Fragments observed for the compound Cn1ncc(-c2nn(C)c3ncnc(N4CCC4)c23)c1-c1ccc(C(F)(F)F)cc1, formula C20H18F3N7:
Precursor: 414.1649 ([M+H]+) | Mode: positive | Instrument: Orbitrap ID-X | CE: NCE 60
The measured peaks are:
145.0260 29
186.0526 999
370.1023 22
386.1335 84
